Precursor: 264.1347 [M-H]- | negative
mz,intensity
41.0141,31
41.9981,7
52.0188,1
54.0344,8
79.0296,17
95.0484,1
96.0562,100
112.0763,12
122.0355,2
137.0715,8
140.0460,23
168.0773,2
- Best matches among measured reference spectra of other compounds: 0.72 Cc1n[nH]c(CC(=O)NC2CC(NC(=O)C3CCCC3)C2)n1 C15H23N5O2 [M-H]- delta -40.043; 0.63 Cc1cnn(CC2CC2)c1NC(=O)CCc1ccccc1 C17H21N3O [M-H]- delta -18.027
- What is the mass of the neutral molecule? 265.1426
- Give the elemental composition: C13H19N3O3
- Exercise: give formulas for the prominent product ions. 140.0460 C5H6N3O2-; 137.0715 C7H9N2O-; 112.0763 C6H10NO-; 96.0562 C4H6N3-; 79.0296 C4H3N2-
- From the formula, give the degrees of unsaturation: 6
- Predicted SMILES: CCOC(=O)c1[nH]nc(NC(=O)C(C)C2CC2)c1C
- MS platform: Orbitrap ID-X
- Which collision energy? NCE 60%
